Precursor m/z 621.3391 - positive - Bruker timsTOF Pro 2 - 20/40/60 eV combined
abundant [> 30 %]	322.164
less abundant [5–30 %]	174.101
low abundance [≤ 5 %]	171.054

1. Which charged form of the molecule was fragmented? [2M+Na]+
2. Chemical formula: C16H21N5O
3. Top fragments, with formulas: 322.164 C16H21N5NaO+, 174.101 C8H13N3Na+
4. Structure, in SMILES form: CC(NC(=O)N1CCC(c2nccn2C)C1)c1ccccn1
